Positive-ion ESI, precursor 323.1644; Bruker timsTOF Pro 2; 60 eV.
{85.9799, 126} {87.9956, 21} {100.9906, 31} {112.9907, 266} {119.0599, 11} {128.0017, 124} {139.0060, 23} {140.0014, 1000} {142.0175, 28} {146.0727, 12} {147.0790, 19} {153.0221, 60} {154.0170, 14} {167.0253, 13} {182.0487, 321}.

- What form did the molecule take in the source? [M+H]+
- Computed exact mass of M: 322.1560
- Which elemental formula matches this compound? C16H23ClN4O
- Fragment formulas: 182.0487 C8H9ClN3+; 140.0014 C5H3ClN3+; 112.9907 C4H2ClN2+
- Groups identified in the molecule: amide; pyrrolidine; pyrimidine; aryl chloride
- Predicted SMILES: CC1(C)CC(CNC(=O)c2nc(N3CCCC3)ncc2Cl)C1
